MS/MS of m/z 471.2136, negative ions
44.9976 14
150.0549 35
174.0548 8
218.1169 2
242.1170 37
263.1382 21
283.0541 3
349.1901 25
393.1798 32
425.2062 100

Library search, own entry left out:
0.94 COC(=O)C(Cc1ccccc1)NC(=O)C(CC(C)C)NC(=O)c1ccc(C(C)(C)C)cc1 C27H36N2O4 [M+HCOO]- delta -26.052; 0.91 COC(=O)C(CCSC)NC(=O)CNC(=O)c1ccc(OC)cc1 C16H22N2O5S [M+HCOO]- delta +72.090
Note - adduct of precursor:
[M+HCOO]-
What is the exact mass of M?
426.2155
Molecular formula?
C24H30N2O5
Which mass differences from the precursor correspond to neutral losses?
CH2O2 (formic acid from the adduct) to 425.2062
Write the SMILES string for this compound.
COC(=O)C(Cc1ccccc1)NC(=O)C(CC(C)C)NC(=O)c1ccc(OC)cc1
MS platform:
Orbitrap ID-X
Energy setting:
NCE 20
